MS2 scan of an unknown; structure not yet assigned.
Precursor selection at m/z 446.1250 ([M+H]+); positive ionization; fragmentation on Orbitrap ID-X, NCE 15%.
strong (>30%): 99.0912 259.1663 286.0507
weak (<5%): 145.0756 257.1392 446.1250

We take [M+H]+, so the intact neutral weighs 446.1250 - 1.0073 = 445.1177 Da.
Mass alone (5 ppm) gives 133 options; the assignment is C20H21Cl2N7O, error -1.7 ppm, RDBE 13.
Annotated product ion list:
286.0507 C12H14Cl2N3O+, loss of C8H8N4
259.1663 C13H19N6+, loss of C7H3Cl2NO
99.0912 C5H11N2+, loss of C15H11Cl2N5O
Assign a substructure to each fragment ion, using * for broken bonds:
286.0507 *CN1CCN(C(=O)Nc2ccc(Cl)c(Cl)c2)CC1
259.1663 *N1CCN(Cc2nnnn2-c2ccc(C)cc2)CC1
99.0912 *CN1CCN(*)CC1
ID: Cc1ccc(-n2nnnc2CN2CCN(C(=O)Nc3ccc(Cl)c(Cl)c3)CC2)cc1  FORMULA: C20H21Cl2N7O
